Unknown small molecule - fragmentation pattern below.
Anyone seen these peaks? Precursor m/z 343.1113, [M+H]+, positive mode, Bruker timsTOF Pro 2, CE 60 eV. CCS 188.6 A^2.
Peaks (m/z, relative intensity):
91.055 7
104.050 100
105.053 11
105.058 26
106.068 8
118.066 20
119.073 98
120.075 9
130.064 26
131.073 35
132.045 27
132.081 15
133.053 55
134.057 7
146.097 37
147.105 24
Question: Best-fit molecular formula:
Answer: C18H18N2O3S
Question: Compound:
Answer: 2-oxo-N-(5,6,7,8-tetrahydronaphthalen-1-yl)-2,3-dihydro-1H-indole-5-sulfonamide
Question: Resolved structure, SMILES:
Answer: O=C1Cc2cc(S(=O)(=O)Nc3cccc4c3CCCC4)ccc2N1
